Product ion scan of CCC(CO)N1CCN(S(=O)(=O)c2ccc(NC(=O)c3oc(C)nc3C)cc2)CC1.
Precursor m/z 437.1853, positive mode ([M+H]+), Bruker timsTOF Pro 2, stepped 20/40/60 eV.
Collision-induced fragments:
strong (>30%): 127.1235 437.1871
medium (5-30%): 85.0770 98.0971 124.0398 215.0820 279.0441
weak (<5%): 84.0688 157.1341 217.0978 365.1287 419.1757
